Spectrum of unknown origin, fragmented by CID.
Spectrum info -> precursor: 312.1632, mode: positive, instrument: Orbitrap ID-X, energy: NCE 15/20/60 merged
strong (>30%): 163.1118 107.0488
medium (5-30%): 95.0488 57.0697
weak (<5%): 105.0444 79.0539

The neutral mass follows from [M+H]+ as 312.1632 - 1.0073 = 311.1559 Da.
Of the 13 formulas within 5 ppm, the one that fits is C16H25NO3S (+1.3 ppm, RDBE 5).
Peak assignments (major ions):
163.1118 C11H15O+, loss of C5H11NO2S
107.0488 C7H7O+, loss of C9H19NO2S; hydroxybenzyl
95.0488 C6H7O+, loss of C10H19NO2S
57.0697 C4H9+, loss of C12H17NO3S; butyl cation
Likely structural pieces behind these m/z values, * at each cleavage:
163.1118 *Cc1ccc(OCCCC)cc1
95.0488 *Oc1ccc(*)cc1
57.0697 *CCCC
With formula C16H25NO3S, the structure that explains the spectrum is CCCCOc1ccc(CNC2(C)CCS(=O)(=O)C2)cc1.
